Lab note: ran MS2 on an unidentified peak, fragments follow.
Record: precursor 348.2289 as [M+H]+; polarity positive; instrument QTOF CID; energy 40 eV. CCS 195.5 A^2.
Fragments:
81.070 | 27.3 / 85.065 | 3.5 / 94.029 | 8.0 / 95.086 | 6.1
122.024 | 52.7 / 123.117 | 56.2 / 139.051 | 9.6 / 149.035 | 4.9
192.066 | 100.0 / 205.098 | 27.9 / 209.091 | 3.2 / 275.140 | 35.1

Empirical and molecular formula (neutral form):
C19H29N3O3
Can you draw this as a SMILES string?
CC1(C)CC(NC(=O)c2ccnc(OC3CCOC3)c2)CC(C)(C)N1
